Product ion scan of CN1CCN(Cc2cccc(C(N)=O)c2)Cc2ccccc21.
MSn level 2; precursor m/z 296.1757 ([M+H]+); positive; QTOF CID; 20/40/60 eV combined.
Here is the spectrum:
134.0970 100 C9H12N+
148.1128 90 C10H14N+
296.1759 79 C18H22N3O+
146.0969 64 C10H12N+
118.0655 44 C8H8N+
134.0604 43 C8H8NO+
91.0545 28 C7H7+
131.0729 27 C9H9N+
120.0810 19 C8H10N+
132.0807 19 C9H10N+
106.0655 18 C7H8N+
133.0883 17 C9H11N+
177.1028 10 C10H13N2O+
130.0654 10 C9H8N+
79.0538 8 C6H7+
77.0390 7 C6H5+
Collision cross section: 170.7
